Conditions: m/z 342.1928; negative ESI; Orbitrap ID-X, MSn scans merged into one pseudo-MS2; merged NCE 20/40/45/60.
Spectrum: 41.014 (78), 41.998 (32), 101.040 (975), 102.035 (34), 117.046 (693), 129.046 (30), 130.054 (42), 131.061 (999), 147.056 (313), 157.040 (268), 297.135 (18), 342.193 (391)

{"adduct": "[M-H]-", "neutral_mass": "343.2008", "precursor_ion": "C18H24N5O2-", "fragments": "147.056 C8H7N2O-, 131.061 C8H7N2-, 117.046 C7H5N2-", "diagnostic_ions": "41.998 = cyanate", "formula": "C18H25N5O2", "rdbe": "9", "groups": "amide; urea; benzene ring; piperazine; pyrazole", "smiles": "CN(C)C(=O)N1CCN(C(=O)Cc2[nH]nc3ccccc23)C(C)(C)C1"}
